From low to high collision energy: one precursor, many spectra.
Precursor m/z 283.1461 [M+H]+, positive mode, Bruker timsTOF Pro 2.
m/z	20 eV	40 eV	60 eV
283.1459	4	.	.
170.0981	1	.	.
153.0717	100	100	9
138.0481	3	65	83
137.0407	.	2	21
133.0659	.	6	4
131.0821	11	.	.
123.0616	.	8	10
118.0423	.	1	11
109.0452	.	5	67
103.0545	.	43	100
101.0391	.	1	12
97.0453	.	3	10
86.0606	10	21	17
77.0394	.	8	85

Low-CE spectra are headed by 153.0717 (C9H10FO+); high-CE spectra are headed by 103.0545 (C8H7+).
Question: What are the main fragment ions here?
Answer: 153.0717 C9H10FO+, 138.0481 C8H7FO+, 137.0407 C8H6FO+, 131.0821 C5H11N2O2+, 109.0452 C7H6F+, 103.0545 C8H7+, 101.0391 C8H5+, 86.0606 C4H8NO+
Question: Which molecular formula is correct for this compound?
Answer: C14H19FN2O3
Question: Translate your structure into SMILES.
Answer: COc1ccc(F)cc1C(C)NC(=O)C1CC(O)CN1
